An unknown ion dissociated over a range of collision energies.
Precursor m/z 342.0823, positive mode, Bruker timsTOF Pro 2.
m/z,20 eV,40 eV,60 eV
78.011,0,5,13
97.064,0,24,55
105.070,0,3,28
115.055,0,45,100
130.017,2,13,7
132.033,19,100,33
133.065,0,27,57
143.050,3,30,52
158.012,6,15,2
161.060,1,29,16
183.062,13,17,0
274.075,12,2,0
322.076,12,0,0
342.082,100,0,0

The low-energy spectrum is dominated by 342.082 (C15H15ClF2N3O2+), the high-energy spectrum by 115.055 (C9H7+).
Q: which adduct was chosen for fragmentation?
[M+H]+
Formula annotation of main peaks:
322.076 C15H14ClFN3O2+; 183.062 C10H9F2O+; 161.060 C10H9O2+; 158.012 C5H5ClN3O+; 143.050 C10H7O+; 133.065 C9H9O+; 132.033 C4H7ClN3+; 130.017 C4H5ClN3+
Formula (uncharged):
C15H14ClF2N3O2
Proposed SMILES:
Cn1cc(Cl)c(NC(=O)C2CC2c2ccc(OC(F)F)cc2)n1
